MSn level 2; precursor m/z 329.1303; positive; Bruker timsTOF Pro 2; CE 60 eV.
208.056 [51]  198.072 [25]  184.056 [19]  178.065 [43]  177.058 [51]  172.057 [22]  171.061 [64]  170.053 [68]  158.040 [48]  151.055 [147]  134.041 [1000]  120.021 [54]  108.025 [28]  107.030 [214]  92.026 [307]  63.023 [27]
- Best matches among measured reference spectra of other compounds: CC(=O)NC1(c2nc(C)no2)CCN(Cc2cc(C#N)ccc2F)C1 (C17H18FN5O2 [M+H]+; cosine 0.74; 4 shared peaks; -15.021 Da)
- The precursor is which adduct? [M+H]+
- What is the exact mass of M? 328.1223
- Chemical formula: C18H17FN2O3
- Propose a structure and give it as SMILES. CC(O)CNC(=O)c1cccc(OCc2ccc(C#N)c(F)c2)c1
